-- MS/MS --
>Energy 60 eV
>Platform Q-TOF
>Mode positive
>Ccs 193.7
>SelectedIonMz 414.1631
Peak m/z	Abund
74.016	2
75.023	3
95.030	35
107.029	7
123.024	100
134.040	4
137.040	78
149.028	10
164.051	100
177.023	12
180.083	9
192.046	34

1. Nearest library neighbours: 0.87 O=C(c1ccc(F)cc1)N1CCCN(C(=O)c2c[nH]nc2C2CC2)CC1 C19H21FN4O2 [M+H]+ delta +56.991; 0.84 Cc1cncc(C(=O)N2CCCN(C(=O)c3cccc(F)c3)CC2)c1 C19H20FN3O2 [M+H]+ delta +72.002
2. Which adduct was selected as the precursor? [M+H]+
3. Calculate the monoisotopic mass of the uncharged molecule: 413.1551
4. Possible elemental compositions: C13H23F3N7O3P (+1.5 ppm), C22H21F2N3O3 (+1.8 ppm), C12H19F4N9O3 (+2.7 ppm), C11H24ClN9O6 (+4.9 ppm), C15H26F3N5OS2 (+6.6 ppm); 138 CHNOPSFCl formulas within 10 ppm
5. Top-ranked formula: C22H21F2N3O3
6. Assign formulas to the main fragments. 192.046 C10H7FNO2+; 164.051 C9H7FNO+; 137.040 C8H6FO+; 134.040 C8H5FN+; 123.024 C7H4FO+; 107.029 C7H4F+; 95.030 C6H4F+
7. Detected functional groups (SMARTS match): amide, methoxy, benzene ring, indole, aryl fluoride
8. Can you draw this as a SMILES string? COc1ccc(F)c2[nH]c(C(=O)N3CCCN(C(=O)c4cccc(F)c4)CC3)cc12
